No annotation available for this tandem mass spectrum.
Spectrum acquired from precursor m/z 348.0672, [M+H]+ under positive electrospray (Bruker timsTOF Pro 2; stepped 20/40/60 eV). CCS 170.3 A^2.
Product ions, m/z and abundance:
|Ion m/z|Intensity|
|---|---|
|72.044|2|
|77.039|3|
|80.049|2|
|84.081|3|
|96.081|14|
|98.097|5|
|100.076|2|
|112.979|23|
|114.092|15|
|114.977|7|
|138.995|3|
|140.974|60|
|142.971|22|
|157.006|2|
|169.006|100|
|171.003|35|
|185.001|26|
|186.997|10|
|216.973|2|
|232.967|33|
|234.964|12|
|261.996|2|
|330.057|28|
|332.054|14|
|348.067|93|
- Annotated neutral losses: H2O (water) to 330.057
- Anyone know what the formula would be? C14H18ClNO5S
- How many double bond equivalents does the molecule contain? 6
- Top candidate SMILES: CC1CN(S(=O)(=O)c2cc3c(cc2Cl)OCCO3)CC1CO
